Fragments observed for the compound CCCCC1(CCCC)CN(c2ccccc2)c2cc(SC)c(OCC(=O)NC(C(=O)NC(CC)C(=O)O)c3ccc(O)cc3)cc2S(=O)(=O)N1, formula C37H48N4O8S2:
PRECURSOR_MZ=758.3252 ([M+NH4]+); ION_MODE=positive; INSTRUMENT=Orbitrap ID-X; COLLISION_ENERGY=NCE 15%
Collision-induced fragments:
major (above 30% of base peak):
506.2139	610.2401	741.2956
moderate (5-30%):
236.0920	447.1773	638.2347	695.2895	723.2869
